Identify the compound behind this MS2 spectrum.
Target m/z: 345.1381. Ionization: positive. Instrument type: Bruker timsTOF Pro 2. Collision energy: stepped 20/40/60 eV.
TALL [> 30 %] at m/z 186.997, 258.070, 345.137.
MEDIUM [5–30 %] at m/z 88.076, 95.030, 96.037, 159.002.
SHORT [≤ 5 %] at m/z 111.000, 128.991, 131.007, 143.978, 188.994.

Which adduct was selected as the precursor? [M+H]+. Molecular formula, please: C16H22ClFN2O3. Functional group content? amide; methoxy; tertiary amine; benzene ring; morpholine; aryl fluoride; aryl chloride. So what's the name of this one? 3-chloro-2-fluoro-5-methoxy-N-[2-methyl-2-(morpholin-4-yl)propyl]benzamide. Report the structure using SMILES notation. COc1cc(Cl)c(F)c(C(=O)NCC(C)(C)N2CCOCC2)c1.
